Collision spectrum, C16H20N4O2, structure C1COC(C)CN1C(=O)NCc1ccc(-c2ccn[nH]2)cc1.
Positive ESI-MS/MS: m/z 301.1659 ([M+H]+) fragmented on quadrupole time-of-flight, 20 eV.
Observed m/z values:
102.0917(46.5%) 128.0709(23.1%) 145.0765(55.4%) 157.0765(100.0%) 200.0823(10.8%) 301.1658(18.6%)
